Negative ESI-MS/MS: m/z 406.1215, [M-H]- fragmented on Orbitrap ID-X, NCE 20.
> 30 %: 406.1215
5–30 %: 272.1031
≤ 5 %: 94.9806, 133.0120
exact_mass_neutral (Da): 407.1304. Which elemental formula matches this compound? C22H21N3O3S. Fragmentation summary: 272.1031 C14H14N3O3-, 133.0120 C8H5S-. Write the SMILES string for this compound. O=C(Nc1ccccc1C(=O)NC1CCCCNC1=O)c1cc2ccccc2s1. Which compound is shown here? ANA-12.
